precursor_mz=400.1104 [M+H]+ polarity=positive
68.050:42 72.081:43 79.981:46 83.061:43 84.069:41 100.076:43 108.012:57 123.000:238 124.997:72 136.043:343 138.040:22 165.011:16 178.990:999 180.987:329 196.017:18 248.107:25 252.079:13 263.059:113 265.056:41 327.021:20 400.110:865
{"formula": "C17H22ClN3O4S", "smiles": "CCN(CC)S(=O)(=O)N1CCN(C(=O)c2cc3cc(Cl)ccc3o2)CC1", "instrument": "Bruker timsTOF Pro 2", "collision_energy": "stepped 20/40/60 eV", "ccs": "192.6"}
